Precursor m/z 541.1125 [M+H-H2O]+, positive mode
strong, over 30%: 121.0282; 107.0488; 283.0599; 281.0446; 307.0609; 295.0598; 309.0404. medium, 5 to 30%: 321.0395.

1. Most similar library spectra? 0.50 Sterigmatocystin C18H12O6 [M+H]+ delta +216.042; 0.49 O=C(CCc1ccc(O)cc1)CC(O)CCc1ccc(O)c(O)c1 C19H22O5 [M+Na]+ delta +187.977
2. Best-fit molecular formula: C30H22O11
3. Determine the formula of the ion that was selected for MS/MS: C30H21O10+
4. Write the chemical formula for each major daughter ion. 283.0599 C16H11O5+; 121.0282 C7H5O2+; 107.0488 C7H7O+
5. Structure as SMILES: O=C1c2c(O)cc(O)cc2OC12c1c(cc(O)c3c1OC(c1ccc(O)cc1)C(O)C3)OC2(O)c1ccc(O)cc1
6. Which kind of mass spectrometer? Orbitrap ID-X
7. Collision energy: NCE 60
